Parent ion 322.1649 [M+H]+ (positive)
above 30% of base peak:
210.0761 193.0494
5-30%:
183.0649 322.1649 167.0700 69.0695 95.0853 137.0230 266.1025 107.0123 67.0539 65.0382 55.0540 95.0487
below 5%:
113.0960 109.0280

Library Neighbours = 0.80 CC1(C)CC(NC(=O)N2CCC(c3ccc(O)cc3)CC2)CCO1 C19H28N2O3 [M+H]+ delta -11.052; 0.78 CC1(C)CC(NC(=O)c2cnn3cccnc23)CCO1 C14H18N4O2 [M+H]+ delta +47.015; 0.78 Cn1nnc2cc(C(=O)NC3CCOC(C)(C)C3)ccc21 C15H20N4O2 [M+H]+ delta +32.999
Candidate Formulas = C17H23NO5 (0.0 ppm), C15H25F2NO2S (+0.7 ppm), C11H24N5O4P (+3.2 ppm), C12H23F4NO4 (+4.1 ppm); 13 CHNOPSFCl formulas within 5 ppm
Formula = C17H23NO5
Fragments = 210.0761 C10H12NO4+, 193.0494 C10H9O4+, 167.0700 C9H11O3+, 95.0853 C7H11+, 69.0695 C5H9+
Smiles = COc1cc(C(=O)NC2CCOC(C)(C)C2)cc2c1OCCO2
Instrument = Orbitrap ID-X
Collision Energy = merged NCE 15/20/30/60
